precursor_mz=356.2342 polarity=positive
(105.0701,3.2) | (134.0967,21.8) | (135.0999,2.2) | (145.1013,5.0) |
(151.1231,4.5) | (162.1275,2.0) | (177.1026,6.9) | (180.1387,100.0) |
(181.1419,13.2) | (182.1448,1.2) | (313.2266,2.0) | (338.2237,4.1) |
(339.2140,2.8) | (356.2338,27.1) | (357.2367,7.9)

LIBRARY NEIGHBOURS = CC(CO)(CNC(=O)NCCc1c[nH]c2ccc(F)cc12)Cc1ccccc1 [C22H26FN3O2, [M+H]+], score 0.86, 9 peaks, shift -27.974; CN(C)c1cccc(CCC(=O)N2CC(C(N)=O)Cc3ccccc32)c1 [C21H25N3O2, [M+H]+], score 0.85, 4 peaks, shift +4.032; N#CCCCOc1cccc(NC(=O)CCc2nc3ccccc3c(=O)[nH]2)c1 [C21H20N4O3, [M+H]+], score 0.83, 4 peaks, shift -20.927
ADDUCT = [M+H]+
CANDIDATE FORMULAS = C11H30FN9OS (-2.5 ppm), C21H29N3O2 (+2.7 ppm), C15H31F2N3O4 (-3.8 ppm), C17H35ClFNO3 (-5.7 ppm), C19H28F3N3 (+9.5 ppm); 30 CHNOPSFCl formulas within 10 ppm
FORMULA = C21H29N3O2
SMILES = Cc1ccc(CC(CO)CNC(=O)NCc2cccc(N(C)C)c2)cc1
NAME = 3-{[3-(dimethylamino)phenyl]methyl}-1-{3-hydroxy-2-[(4-methylphenyl)methyl]propyl}urea
INSTRUMENT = Bruker timsTOF Pro 2
COLLISION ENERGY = 20 eV
CCS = 186.1
